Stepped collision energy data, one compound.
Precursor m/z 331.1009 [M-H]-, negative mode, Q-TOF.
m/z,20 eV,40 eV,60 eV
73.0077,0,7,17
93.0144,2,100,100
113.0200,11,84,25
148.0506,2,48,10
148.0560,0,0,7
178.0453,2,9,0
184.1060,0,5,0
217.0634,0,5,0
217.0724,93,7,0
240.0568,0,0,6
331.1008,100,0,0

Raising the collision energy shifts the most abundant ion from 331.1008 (C16H13F2N4O2-) to 93.0144 (C6H2F-).
1. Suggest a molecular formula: C16H14F2N4O2
2. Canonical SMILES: O=C1CN(c2ccc(NC(=O)c3cc(F)ccc3F)cn2)CCN1
